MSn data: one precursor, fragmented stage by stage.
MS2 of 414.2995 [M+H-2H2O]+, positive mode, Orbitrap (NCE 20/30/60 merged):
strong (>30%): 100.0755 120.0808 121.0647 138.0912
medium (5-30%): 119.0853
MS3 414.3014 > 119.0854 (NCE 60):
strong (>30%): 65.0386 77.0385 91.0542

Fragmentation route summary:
C26H40NO3+ -(C17H29NO3)-> C9H11+
formula: C26H43NO5
class: Bile acids, alcohols and derivatives
np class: Terpenoids / Steroids / Cholane steroids
smiles: CC(CCC(=O)NCC(=O)O)C1CCC2C3CCC4CC(O)CCC4(C)C3CC(O)C12C
name: Glycodeoxycholic acid
reported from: Streptomyces nigra, Caenorhabditis elegans
